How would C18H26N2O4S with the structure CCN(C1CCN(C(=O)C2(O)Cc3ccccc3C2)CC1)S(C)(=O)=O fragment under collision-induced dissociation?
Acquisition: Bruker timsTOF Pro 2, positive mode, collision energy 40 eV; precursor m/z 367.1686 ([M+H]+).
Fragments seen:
67.055: 12%
82.065: 5%
83.073: 3%
84.081: 64%
96.012: 12%
98.097: 5%
99.056: 17%
99.105: 8%
110.061: 9%
115.055: 6%
117.071: 3%
124.044: 19%
127.088: 21%
133.065: 18%
143.050: 21%
154.111: 6%
162.059: 26%
205.065: 100%
207.062: 8%
233.095: 7%
Collision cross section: 185.7
